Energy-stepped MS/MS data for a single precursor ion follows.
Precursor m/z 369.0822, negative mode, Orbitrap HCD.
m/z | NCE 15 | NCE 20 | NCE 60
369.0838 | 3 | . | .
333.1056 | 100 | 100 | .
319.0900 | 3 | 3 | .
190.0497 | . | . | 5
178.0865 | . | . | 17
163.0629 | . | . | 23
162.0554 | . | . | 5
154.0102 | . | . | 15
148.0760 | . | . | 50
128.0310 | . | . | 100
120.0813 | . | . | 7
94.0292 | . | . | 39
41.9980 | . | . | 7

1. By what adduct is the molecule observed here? [M+Cl]-
2. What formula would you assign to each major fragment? 333.1056 C17H15F2N2O3-; 178.0865 C10H12NO2-; 94.0292 C5H4NO-
3. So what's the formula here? C17H16F2N2O3
4. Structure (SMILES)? COc1cc(=O)n2c(c1C(=O)Nc1cc(F)cc(F)c1)CCCC2
